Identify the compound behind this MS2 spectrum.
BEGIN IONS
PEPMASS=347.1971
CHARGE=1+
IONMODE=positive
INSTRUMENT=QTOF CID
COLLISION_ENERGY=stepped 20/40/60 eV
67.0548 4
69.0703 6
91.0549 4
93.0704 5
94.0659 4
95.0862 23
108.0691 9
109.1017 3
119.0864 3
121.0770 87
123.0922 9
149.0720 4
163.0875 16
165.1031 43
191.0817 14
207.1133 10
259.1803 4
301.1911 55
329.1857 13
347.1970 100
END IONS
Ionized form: [M+H]+. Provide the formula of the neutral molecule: C19H26N2O4. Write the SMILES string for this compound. CC(=O)N(C)c1ccc(NC(=O)CC2(C(=O)O)CCCCCC2)cc1.
